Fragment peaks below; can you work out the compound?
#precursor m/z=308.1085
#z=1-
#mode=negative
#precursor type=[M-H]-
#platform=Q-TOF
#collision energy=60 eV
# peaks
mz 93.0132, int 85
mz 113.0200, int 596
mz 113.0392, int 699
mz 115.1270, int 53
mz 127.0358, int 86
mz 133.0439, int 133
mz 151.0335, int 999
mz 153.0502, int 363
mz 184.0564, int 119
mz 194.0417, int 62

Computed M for [M-H]-: 308.1085 + 1.0073 = 309.1158
Formula: C16H17F2NO3, -6.1 ppm, RDBE 8 (one of 39 candidates at 10 ppm).
My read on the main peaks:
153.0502 C9H7F2-, loss of C7H9NO3
151.0335 C9H5F2-, loss of C7H11NO3
133.0439 C9H6F-, loss of C7H10FNO3
113.0392 C9H5-, loss of C7H11F2NO3
113.0200 C6H3F2-, loss of C10H13NO3
Note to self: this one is O=C(O)C1CCCN(C(=O)C2CC2c2ccc(F)c(F)c2)C1, C16H17F2NO3.
